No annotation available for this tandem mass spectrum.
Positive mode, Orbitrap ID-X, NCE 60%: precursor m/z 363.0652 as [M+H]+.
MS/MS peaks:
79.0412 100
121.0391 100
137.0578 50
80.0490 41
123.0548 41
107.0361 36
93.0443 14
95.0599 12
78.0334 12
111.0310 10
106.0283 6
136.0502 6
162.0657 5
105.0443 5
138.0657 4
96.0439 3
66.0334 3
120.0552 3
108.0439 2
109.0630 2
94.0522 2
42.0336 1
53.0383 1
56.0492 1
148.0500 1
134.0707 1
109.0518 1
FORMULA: C16H12ClFN4O3
SMILES: n1ccc(C(=O)NNC2CC(=O)N(c3ccc(F)c(Cl)c3)C2=O)cc1
NAME: N'-[1-(3-chloro-4-fluorophenyl)-2,5-dioxopyrrolidin-3-yl]pyridine-4-carbohydrazide
